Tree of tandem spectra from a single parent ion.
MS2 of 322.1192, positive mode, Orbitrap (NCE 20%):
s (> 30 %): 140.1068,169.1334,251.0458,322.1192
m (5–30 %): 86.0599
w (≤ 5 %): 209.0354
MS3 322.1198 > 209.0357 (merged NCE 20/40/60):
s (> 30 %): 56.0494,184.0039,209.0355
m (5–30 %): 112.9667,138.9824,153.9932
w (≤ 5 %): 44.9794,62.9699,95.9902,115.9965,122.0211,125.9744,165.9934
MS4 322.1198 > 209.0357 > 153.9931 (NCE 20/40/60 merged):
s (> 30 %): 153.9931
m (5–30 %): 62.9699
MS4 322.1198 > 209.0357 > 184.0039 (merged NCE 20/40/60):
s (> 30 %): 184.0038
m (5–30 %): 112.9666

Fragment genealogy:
C13H19F3N3OS+ -(C6H11NO)-> C7H8F3N2S+ -(C3H5N)-> C4H3F3NS+
Adduct: [M+H]+
Formula: C13H18F3N3OS
Smiles: CC(=O)N1CCN(Cc2ncc(C(F)(F)F)s2)C(C)(C)C1
